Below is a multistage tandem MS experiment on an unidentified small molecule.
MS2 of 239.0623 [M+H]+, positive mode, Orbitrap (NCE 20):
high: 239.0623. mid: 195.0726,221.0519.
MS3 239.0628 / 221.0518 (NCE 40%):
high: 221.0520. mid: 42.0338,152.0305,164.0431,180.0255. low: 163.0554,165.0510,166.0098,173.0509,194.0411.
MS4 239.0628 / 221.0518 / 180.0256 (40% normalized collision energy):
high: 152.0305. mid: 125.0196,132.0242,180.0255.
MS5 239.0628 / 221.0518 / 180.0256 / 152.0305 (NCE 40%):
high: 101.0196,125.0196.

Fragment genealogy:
C11H9F2N2O2+, minus H2O gives C11H7F2N2O+, minus C2H3N gives C9H4F2NO+, minus CO gives C8H4F2N+
Which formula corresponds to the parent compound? C11H8F2N2O2
Best-matching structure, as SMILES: c1cc(F)cc(F)c1-c1nn(C)cc1C(=O)O
